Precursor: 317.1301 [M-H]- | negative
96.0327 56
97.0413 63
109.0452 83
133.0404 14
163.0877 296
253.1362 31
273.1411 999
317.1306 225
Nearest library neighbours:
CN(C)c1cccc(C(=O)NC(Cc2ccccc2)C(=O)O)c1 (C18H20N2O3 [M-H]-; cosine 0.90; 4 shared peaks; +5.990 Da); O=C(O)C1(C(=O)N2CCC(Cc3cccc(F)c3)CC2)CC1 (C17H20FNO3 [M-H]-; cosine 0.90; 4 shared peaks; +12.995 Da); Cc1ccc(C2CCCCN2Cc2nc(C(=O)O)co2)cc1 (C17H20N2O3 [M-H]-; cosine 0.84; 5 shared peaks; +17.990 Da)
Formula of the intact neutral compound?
C17H19FN2O3
Ring/double-bond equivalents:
9
What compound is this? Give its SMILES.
O=C(O)c1coc(CN2CCCCC2Cc2ccccc2F)n1
MS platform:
Bruker timsTOF Pro 2
Collision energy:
20/40/60 eV combined
Collision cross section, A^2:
177.0
